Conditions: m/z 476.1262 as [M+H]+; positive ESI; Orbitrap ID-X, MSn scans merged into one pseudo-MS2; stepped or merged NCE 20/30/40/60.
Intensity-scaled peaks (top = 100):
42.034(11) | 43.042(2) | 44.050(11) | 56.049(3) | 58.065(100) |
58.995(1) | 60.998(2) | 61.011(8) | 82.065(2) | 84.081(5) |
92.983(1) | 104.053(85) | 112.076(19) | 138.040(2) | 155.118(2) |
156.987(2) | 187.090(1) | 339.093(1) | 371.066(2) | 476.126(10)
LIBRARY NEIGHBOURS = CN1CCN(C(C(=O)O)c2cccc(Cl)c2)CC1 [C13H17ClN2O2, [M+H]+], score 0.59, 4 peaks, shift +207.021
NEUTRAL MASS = 475.1189
FORMULA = C20H30ClN3O2S3
FRAGMENTS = 112.076 C6H10NO+; 104.053 C4H10NS+; 58.065 C3H8N+
NAME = 6H05
SMILES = CN(C)CCSSCCNC(=O)C1CCN(C(=O)CSc2ccc(Cl)cc2)CC1
